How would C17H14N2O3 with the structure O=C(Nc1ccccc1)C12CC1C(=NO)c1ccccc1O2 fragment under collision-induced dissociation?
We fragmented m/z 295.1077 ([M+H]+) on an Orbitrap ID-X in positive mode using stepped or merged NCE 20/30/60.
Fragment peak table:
intense	92.0493 / 95.0489 / 120.0443 / 130.0651 / 131.0491 / 158.0601 / 159.0680 / 176.0709 / 295.1087
moderate	65.0384 / 77.0384 / 103.0540 / 131.0728 / 132.0444 / 144.0570 / 146.0601 / 174.0553 / 202.0502 / 249.1028 / 277.0982
